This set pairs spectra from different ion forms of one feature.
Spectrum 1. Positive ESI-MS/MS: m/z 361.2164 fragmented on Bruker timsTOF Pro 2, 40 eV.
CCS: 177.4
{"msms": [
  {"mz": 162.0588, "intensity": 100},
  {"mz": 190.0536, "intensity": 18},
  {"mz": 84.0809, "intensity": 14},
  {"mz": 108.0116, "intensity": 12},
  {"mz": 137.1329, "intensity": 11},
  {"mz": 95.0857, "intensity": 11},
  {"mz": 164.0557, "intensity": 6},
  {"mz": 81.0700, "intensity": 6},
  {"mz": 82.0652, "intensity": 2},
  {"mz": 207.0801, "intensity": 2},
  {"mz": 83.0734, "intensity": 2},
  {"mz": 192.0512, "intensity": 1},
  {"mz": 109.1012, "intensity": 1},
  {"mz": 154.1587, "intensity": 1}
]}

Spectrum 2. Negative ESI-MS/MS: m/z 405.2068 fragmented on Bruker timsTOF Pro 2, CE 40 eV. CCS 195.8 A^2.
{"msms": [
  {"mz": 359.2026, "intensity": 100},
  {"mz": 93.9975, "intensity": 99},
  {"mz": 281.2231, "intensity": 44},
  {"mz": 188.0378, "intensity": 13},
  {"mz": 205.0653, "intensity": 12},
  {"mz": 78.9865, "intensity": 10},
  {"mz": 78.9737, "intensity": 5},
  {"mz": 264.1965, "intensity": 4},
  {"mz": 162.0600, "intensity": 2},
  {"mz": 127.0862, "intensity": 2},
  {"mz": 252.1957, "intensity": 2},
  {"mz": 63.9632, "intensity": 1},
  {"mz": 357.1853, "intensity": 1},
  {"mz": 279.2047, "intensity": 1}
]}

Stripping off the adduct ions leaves 360.2091 from 361.2164 as [M+H]+; 360.2086 from 405.2068 as [M+HCOO]-.
Q: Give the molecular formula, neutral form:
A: C17H32N2O4S
Q: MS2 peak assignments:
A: from the [M+H]+ precursor, 190.0536 C7H12NO3S+; 162.0588 C6H12NO2S+; 137.1329 C10H17+; 108.0116 C2H6NO2S+; 84.0809 C5H10N+
Q: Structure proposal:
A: CC1CC(C)(C)CC(CO)(NC(=O)C2CCN(S(C)(=O)=O)CC2)C1
